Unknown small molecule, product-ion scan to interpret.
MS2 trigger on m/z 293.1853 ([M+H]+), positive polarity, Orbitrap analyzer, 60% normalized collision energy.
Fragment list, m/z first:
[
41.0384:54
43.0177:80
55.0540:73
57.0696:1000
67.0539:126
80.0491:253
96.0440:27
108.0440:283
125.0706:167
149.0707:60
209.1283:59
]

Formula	C16H24N2O3
Groups	amide; pyridine
Smiles	CC(C)(C)C(=O)NCc1ccnc(OC2CCOCC2)c1
